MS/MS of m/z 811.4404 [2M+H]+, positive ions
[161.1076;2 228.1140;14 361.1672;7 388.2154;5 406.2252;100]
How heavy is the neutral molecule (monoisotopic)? 405.2165. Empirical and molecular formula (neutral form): C23H27N5O2. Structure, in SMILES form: n12c(nc3c(C(=O)Nc4cc(C(=O)NCC)ccc4C)cc(C)nc31)CCCCC2. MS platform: Bruker timsTOF Pro 2. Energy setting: 20/40/60 eV combined. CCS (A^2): 283.7.
